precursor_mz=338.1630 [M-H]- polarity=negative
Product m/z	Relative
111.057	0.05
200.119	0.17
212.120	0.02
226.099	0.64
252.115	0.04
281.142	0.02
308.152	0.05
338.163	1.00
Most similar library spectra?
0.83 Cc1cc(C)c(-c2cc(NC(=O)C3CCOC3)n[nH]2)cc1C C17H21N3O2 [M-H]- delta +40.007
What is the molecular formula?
C18H21N5O2
What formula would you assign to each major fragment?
308.152 C17H18N5O-; 226.099 C13H12N3O-; 200.119 C12H14N3-; 111.057 C5H7N2O-
What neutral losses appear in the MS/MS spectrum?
CH2O (formaldehyde) to 308.152
Structure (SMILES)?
Cc1cc(C)c(-c2cc(NC(=O)c3cnn(CCO)c3)[nH]n2)cc1C
Instrument:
Bruker timsTOF Pro 2
CE:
20/40/60 eV combined
Collision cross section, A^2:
198.3
